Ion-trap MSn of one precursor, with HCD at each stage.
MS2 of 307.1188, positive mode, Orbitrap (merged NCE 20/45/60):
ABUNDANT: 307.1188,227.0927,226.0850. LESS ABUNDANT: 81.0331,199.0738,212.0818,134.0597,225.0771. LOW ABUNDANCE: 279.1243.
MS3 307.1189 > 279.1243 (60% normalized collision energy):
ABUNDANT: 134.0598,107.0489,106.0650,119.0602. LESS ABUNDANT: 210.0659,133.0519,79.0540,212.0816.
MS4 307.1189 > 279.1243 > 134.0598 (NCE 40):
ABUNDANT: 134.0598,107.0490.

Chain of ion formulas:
C17H15N4O2+ -(CO)-> C16H15N4O+
How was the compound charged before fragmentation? [M+H]+
Top-ranked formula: C17H14N4O2
Q: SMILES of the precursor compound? Oc1ccc(-c2cnc3ccc(NCc4ccco4)nn23)cc1
Name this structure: IRAK inhibitor 2
